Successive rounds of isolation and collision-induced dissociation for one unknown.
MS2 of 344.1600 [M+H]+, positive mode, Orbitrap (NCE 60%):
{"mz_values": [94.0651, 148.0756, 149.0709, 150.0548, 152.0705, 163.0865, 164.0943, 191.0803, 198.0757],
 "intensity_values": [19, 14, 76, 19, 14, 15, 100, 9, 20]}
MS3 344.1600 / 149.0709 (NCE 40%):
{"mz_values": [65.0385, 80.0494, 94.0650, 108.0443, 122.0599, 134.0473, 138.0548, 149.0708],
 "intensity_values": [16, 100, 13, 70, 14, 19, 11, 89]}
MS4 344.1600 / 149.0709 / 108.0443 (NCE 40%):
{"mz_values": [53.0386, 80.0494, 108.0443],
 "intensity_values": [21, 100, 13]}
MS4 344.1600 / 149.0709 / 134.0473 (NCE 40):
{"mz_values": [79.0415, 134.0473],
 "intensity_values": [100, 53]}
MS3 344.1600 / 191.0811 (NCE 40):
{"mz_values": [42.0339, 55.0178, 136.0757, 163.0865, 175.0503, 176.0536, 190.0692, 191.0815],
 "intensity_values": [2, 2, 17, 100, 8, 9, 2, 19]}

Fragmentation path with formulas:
C18H22N3O4+, minus C10H13NO3 gives C8H9N2O+, minus C2H3N gives C6H6NO+
C18H22N3O4+, minus C10H13NO3 gives C8H9N2O+, minus CH3 gives C7H6N2O+
C18H22N3O4+, minus C8H11NO2 gives C10H11N2O2+
1. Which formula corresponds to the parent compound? C18H21N3O4
2. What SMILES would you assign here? CN1CCOc2ccc(NC(=O)c3coc(C4CCOCC4)n3)cc21
